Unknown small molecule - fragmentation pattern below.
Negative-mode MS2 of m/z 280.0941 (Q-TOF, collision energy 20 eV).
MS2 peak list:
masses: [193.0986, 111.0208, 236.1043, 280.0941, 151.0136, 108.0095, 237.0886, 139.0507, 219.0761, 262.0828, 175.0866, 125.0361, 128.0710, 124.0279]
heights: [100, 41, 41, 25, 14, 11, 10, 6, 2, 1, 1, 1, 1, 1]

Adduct [M-H]- -> M = 280.0941 + 1.0073 = 281.1014 Da
Even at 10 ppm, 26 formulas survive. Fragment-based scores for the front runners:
C12H15N3O5 +0.7 ppm, 90%
C10H17F2N3O2S +1.5 ppm, 90%
C7H16ClN7O3 +3.8 ppm, 89%
C11H16N5O2P -9.9 ppm, 77%
Candidate C12H15N3O5 preferred (+0.7 ppm, RDBE 7); candidates such as C10H17F2N3O2S achieve the same coverage only with more heteroatom kinds.
The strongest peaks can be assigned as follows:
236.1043 C11H14N3O3-, loss of carbon dioxide (CO2)
151.0136 C6H3N2O3-, loss of C6H11NO2
111.0208 C4H3N2O2-, loss of C8H11NO3
108.0095 C5H2NO2-, loss of C7H12N2O3
Which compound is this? 2-[N-(cyclopropylmethyl)-2-(2,4-dioxo-1,2,3,4-tetrahydropyrimidin-1-yl)acetamido]acetic acid, C12H15N3O5, SMILES O=C(O)CN(CC1CC1)C(=O)Cn1ccc(=O)[nH]c1=O.
